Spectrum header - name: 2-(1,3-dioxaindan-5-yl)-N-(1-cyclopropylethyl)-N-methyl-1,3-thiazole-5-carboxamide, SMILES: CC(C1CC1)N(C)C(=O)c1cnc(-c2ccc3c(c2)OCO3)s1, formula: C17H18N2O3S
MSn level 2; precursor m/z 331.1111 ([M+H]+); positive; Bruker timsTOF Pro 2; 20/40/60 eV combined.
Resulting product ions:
strong (30-100%): [331.1121 [C17H19N2O3S+] / 263.0496 [C12H11N2O3S+] / 148.0235 [C8H6NS+]]
medium (5-30%): [206.0283 [C10H8NO2S+] / 176.0174 [C9H6NOS+]]
weak (0-5%): [233.0397 [C11H9N2O2S+] / 205.0441 [C10H9N2OS+] / 104.0502 / 204.0126 [C10H6NO2S+]]
CCS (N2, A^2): 179.9
